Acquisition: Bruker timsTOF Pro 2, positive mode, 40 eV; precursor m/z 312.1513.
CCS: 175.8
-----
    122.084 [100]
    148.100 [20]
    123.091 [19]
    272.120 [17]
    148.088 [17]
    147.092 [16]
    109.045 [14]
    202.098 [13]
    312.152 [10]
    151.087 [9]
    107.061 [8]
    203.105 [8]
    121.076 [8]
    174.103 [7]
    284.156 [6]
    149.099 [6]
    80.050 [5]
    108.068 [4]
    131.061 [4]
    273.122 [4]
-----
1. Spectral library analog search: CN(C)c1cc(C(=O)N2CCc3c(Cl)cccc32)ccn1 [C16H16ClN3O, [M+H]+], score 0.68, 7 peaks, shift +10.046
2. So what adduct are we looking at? [M+H]+
3. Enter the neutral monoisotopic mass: 311.1434
4. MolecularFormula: C18H18FN3O
5. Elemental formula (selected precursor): C18H19FN3O+
6. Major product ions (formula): 272.120 C15H15FN3O+; 202.098 C11H12N3O+; 151.087 C8H11N2O+; 122.084 C7H10N2+; 109.045 C7H6F+
7. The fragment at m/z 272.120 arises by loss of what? C3H4
8. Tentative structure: C#CCN(Cc1ccc(F)cc1)C(=O)c1ccnc(N(C)C)c1
9. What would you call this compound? 2-(dimethylamino)-N-[(4-fluorophenyl)methyl]-N-(prop-2-yn-1-yl)pyridine-4-carboxamide
